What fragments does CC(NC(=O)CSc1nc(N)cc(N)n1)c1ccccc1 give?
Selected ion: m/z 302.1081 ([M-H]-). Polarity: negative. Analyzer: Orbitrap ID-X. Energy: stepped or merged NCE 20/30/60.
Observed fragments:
* 41.014 | 5
* 57.975 | 10
* 60.975 | 3
* 65.014 | 26
* 72.975 | 57
* 82.040 | 24
* 107.036 | 5
* 109.051 | 4
* 124.062 | 12
* 125.046 | 15
* 130.053 | 4
* 141.023 | 7
* 145.076 | 14
* 155.039 | 14
* 228.125 | 100
* 302.107 | 39
